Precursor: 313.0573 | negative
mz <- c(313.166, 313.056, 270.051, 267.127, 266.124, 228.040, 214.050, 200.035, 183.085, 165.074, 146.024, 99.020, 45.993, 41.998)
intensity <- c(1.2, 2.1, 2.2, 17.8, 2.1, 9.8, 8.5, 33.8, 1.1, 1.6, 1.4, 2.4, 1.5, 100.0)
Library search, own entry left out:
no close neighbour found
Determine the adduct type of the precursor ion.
[M-H]-
Formula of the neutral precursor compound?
C14H10N4O5
Peak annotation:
228.040 C11H6N3O3-, 200.035 C11H6NO3-, 41.998 CNO-
Chemotaxonomic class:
Organoheterocyclic compounds > Azolidines > Imidazolidines
Which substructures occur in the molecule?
imide; nitro; urea; benzene ring; furan
Assigned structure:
O=C1CN(N=Cc2ccc(-c3ccc([N+](=O)[O-])cc3)o2)C(=O)N1
Record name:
dantrolene
Instrument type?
Orbitrap ID-X
Collision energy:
NCE 30%
